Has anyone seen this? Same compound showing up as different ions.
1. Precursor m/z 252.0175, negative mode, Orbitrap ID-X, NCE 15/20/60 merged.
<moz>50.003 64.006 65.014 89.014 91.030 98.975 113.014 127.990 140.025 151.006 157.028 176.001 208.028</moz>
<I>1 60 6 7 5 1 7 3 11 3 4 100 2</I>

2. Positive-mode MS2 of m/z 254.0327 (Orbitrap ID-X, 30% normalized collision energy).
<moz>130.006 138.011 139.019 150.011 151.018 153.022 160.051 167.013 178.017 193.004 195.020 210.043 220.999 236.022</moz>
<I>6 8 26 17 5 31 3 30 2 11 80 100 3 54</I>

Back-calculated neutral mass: 253.0248 from 252.0175 as [M-H]-; 253.0254 from 254.0327 as [M+H]+.
- What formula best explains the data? C10H8ClN3O3
- Which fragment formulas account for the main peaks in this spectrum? from the [M-H]- precursor, 176.001 C8H3ClN3-, 157.028 C8H3N3O-, 140.025 C8H2N3-, 65.014 C3HN2-, 64.006 C3N2-
- Which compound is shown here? 1-(3-chloropyridin-2-yl)-3-methoxy-1H-pyrazole-5-carboxylic acid
- Candidate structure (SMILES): c1(-n2nc(OC)cc2C(=O)O)ncccc1Cl
